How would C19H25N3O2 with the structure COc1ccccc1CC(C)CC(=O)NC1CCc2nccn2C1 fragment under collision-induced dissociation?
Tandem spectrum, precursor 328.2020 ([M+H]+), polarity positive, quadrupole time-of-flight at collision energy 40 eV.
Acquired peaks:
mass=81.0451;height=6 [C4H5N2+] mass=82.0527;height=12 [C4H6N2+] mass=91.0545;height=12 [C7H7+] mass=95.0608;height=31 [C5H7N2+] mass=119.0609;height=12 [C7H7N2+] mass=121.0651;height=49 [C8H9O+] mass=121.0767;height=77 [C7H9N2+] mass=137.0952;height=5 [C9H13O+] mass=138.1031;height=35 [C7H12N3+] mass=139.0876;height=100 mass=149.0968;height=7 [C10H13O+] mass=158.0730;height=7 [C9H8N3+] mass=173.0971;height=8 [C12H13O+] mass=191.1077;height=8 [C12H15O2+] mass=206.1294;height=32 [C11H16N3O+] mass=328.2031;height=42 [C19H26N3O2+]
